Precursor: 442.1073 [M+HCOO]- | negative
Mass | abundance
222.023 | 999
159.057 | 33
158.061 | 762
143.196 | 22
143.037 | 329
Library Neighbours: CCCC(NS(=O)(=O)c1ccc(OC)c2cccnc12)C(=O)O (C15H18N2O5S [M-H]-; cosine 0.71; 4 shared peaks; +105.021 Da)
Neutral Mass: 397.1096
Formula: C20H19N3O4S
Fragments: 222.023 C10H8NO3S-, 159.057 C9H7N2O-, 158.061 C10H8NO-
Rdbe: 13
Smiles: COc1ccc(S(=O)(=O)N2CCNC(=O)C2c2ccccc2)c2cccnc12
Instrument: Bruker timsTOF Pro 2
Collision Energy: stepped 20/40/60 eV
Ccs: 273.2
